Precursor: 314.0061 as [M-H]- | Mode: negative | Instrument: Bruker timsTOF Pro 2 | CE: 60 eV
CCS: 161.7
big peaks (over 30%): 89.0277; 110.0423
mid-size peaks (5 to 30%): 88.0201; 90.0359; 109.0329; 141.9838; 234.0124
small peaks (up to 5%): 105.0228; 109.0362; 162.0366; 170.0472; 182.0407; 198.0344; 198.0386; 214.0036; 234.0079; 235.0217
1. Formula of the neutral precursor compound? C13H11ClFNO3S
2. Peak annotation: 110.0423 C6H5FN-
3. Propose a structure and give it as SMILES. COc1ccc(Cl)cc1S(=O)(=O)Nc1ccccc1F
